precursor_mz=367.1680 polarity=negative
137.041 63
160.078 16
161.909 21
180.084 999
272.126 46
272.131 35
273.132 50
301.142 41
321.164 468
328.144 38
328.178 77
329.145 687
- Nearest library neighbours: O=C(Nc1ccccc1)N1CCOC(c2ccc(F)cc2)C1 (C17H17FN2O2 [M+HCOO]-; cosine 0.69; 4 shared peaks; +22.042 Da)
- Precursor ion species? [M+HCOO]-
- Formulas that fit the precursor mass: C10H23FN8OS (-0.5 ppm), C17H23FN2O3 (+1.6 ppm), C17H26N2O2S (-5.3 ppm); 28 CHNOPSFCl formulas within 10 ppm
- What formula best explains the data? C17H23FN2O3
- Fragment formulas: 321.164 C17H22FN2O3-; 180.084 C10H11FNO-; 137.041 C8H6FO-
- In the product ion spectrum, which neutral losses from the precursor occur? CH2O2 (formic acid from the adduct) to 321.164
- Which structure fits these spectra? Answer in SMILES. O=C(NCC1CCOCC1)N1CCOC(c2cccc(F)c2)C1
- Instrument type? Bruker timsTOF Pro 2
- CE: 20 eV
- Collision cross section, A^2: 190.0
